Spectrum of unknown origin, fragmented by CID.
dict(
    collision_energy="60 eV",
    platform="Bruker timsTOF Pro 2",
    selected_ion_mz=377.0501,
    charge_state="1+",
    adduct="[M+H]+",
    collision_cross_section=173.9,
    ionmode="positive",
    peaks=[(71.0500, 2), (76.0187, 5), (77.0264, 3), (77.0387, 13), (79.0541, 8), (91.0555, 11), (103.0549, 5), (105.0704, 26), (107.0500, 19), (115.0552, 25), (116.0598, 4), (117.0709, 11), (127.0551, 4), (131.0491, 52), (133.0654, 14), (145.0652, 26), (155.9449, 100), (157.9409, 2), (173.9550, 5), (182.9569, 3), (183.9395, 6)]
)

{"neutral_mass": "376.0423", "formula": "C17H17BrN2O3", "smiles": "COCC1(NC(=O)c2ncccc2Br)COc2ccccc2C1"}
